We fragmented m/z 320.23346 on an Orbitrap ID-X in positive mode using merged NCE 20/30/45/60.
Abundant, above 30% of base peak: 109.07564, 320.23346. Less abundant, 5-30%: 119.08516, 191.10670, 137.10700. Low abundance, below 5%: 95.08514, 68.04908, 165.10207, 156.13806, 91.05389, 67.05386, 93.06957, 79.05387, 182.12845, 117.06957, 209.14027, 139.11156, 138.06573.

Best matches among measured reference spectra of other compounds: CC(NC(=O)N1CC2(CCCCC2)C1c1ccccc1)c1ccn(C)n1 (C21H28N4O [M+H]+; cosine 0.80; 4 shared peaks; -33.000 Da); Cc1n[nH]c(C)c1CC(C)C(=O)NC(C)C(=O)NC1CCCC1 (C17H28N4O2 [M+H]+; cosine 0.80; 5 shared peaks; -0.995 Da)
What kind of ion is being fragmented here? [M+H]+
Formulas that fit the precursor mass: C18H29N3O2 (+0.6 ppm), C11H29N9S (-1.5 ppm), C13H30ClN7 (+3.3 ppm), C16H34NO3P (-4.5 ppm); 5 CHNOPSFCl formulas within 5 ppm
Neutral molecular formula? C18H29N3O2
Structure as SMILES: Cc1n[nH]c(C)c1CC(C)C(=O)NC1CCCC12CCOCC2
